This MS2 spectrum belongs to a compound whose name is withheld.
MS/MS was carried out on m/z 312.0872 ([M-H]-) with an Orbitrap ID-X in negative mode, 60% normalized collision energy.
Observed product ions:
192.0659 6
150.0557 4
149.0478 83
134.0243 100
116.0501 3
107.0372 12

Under [M-H]-, neutral M equals 312.0872 + 1.0073 = 313.0945 Da.
Only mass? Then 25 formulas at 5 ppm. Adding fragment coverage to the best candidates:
C12H16ClN5O3 +1.0 ppm, 100%
C11H16N5O4P +1.6 ppm, 100%
C17H15NO5 -1.7 ppm, 100%
C10H12FN7O4 +3.2 ppm, 100%
C10H15N7O3S -3.9 ppm, 100%
Result: C17H15NO5 (-1.7 ppm, RDBE 11). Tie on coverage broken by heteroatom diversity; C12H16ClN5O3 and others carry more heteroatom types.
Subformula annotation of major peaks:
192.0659 C10H10NO3-, loss of C7H4O2
150.0557 C8H8NO2-, loss of C9H6O3
149.0478 C8H7NO2-, loss of C9H7O3
134.0243 C7H4NO2-, loss of C10H10O3
107.0372 C6H5NO-, loss of C11H9O4
Fragments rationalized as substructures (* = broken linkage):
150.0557 *Oc1ccc(NC(C)=O)cc1
149.0478 *Oc1ccc(NC(C)=O)cc1
134.0243 *Oc1ccc(NC(*)=O)cc1
107.0372 *Nc1ccc(O*)cc1
The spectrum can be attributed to Parcetasal, C17H15NO5, CC(=O)Nc1ccc(OC2(C)OC(=O)c3ccccc3O2)cc1.
